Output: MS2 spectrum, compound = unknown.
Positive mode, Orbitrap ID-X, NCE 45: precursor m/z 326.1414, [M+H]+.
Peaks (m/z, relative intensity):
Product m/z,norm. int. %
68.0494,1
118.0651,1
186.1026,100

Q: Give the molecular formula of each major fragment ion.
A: 186.1026 C11H12N3+
Q: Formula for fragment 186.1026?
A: C11H12N3+
Q: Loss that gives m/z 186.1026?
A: C6H5FN2O
Q: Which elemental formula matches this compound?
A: C17H16FN5O
Q: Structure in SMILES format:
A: Cn1c(CCNC(=O)c2ccc(F)cn2)nnc1-c1ccccc1
